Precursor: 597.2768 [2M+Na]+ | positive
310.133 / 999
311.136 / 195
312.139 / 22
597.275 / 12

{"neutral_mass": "287.1434", "formula": "C16H18FN3O", "fragments": "310.133 C16H18FN3NaO+", "instrument": "Bruker timsTOF Pro 2", "collision_energy": "20 eV", "ccs": "237.4"}
